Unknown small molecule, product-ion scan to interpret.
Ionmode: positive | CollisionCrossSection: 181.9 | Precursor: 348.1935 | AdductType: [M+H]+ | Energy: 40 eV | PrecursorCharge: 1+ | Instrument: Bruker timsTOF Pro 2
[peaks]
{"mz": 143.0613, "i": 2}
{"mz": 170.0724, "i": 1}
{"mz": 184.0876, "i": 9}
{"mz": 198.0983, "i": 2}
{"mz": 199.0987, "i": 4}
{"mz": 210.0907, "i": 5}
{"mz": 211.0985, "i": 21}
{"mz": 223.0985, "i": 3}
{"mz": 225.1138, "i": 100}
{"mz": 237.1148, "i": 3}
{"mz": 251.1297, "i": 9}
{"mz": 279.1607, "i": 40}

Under [M+H]+, neutral M equals 348.1935 - 1.0073 = 347.1862 Da.
Filtering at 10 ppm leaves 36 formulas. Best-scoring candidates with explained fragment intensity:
C19H21N7 +1.1 ppm, 99%
C15H26FN3O5 +1.7 ppm, 93%
C16H22FN7O -2.2 ppm, 91%
C18H25F4NO -2.9 ppm, 98%
Parsimony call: C19H21N7 (+1.1 ppm, RDBE 13) beats C18H25F4NO, which covers the fragments equally but needs more heteroatom kinds.
Reading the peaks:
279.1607 C17H19N4+, loss of C2H3N3
251.1297 C15H15N4+, loss of C4H7N3
225.1138 C13H13N4+, loss of C6H9N3
211.0985 C12H11N4+, loss of C7H11N3
210.0907 C12H10N4+, loss of C7H12N3
199.0987 C11H11N4+, loss of C8H11N3
184.0876 C11H10N3+, loss of C8H12N4
Putative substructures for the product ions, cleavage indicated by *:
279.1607 *CC1CCCN(c2nc3cc(C)nn3c3ccccc23)C1
199.0987 *N(*)c1nc2cc(C)nn2c2ccccc12
184.0876 *c1nc2cc(C)nn2c2ccccc12
Formula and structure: C19H21N7; Cc1cc2nc(N3CCCC(Cn4cncn4)C3)c3ccccc3n2n1
